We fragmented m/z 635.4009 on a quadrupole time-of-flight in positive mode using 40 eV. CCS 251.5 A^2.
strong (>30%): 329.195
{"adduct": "[2M+Na]+", "formula": "C16H26N4O2", "precursor_ion": "C32H52N8NaO4+", "fragments": "329.195 C16H26N4NaO2+"}
